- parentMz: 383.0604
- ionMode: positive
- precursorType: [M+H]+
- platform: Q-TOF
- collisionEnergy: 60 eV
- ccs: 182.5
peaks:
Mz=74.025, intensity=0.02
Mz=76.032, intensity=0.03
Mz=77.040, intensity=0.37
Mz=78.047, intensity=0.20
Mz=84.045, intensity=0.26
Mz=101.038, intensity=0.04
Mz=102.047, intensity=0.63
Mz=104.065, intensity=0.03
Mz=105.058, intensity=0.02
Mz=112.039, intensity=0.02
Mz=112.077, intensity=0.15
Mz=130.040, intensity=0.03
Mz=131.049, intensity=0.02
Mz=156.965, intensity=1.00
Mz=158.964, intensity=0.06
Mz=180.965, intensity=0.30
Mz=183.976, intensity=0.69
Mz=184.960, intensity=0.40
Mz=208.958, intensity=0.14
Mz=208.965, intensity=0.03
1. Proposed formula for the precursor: C16H20BrN2O4+
2. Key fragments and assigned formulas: 183.976 C7H7BrN+, 180.965 C8H6Br+, 156.965 C6H6Br+, 102.047 C8H6+, 77.040 C6H5+
3. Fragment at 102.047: C8H6+
4. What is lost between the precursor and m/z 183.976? C9H13NO4
5. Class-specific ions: 77.040 = phenyl
6. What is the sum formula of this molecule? C16H19BrN2O4
7. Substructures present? carboxylic acid; amide; lactam; benzene ring; aryl bromide
8. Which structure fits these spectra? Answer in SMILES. CCN1CC(C(=O)NC(CC(=O)O)c2cccc(Br)c2)CC1=O
